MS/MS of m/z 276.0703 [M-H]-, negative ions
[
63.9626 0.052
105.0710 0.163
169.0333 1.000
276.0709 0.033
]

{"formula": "C14H15NO3S", "fragments": "169.0333 C8H9O2S-; 105.0710 C8H9-; 63.9626 O2S-", "smiles": "Cc1ccc(S(=O)(=O)Nc2ccccc2O)c(C)c1", "instrument": "Bruker timsTOF Pro 2", "collision_energy": "stepped 20/40/60 eV", "ccs": "160.6"}
